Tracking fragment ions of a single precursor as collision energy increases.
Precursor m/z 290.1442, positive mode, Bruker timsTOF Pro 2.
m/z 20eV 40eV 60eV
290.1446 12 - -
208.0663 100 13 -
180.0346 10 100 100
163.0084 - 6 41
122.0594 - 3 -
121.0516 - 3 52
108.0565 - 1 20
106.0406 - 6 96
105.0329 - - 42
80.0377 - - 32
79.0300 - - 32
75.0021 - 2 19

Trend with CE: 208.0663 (C8H10N5S+) dominant early, 180.0346 (C6H6N5S+) dominant late.
Q: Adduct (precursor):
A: [M+H]+
Q: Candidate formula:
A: C14H19N5S
Q: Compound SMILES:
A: n1nc(-c2cnccn2)n(CC)c1SC1CCC(C)C1
